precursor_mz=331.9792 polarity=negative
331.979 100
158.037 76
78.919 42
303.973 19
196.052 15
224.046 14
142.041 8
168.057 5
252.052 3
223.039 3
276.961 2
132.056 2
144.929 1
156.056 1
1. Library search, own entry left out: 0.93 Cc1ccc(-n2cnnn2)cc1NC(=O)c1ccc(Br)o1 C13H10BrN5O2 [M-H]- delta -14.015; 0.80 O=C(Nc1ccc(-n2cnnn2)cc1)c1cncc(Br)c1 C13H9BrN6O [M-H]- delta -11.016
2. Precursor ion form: [M-H]-
3. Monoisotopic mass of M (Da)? 332.9861
4. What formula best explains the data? C12H8BrN5O2
5. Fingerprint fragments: 78.919 = bromide
6. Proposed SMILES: O=C(Nc1cccc(-n2cnnn2)c1)c1ccc(Br)o1
7. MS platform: Bruker timsTOF Pro 2
8. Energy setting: 20 eV
9. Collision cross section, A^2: 166.6
